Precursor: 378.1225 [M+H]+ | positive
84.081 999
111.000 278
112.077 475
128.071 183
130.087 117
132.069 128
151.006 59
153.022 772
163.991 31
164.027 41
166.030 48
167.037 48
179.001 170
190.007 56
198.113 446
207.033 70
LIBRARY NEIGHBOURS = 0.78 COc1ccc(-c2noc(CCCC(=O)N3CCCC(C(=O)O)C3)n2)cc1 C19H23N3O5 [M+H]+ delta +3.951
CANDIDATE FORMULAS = C18H20ClN3O4 (+2.6 ppm), C9H16F5N9S (-4.6 ppm), C11H25FN3O6PS (-8.9 ppm), C16H19ClF3N3O2 (+9.1 ppm); 117 CHNOPSFCl formulas within 10 ppm
FORMULA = C18H20ClN3O4
PRECURSOR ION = C18H21ClN3O4+
SMILES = O=C(O)C1CCCN(C(=O)CCCc2nc(-c3ccc(Cl)cc3)no2)C1
INSTRUMENT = Bruker timsTOF Pro 2
COLLISION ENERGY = 60 eV
CCS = 186.2
